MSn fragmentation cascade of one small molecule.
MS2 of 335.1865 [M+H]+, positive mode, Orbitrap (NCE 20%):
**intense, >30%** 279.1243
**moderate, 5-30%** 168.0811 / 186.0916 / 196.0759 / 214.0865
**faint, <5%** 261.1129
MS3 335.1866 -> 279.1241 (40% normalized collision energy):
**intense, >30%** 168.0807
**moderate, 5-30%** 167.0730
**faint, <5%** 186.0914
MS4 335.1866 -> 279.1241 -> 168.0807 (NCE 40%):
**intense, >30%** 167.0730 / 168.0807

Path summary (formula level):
C20H23N4O+ -(C4H8)-> C16H15N4O+ -(C4H5N3O)-> C12H10N+
Q: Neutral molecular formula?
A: C20H22N4O
Q: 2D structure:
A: CC(C)(C)n1nccc1NC(=O)c1nc2ccccc2cc1C1CC1
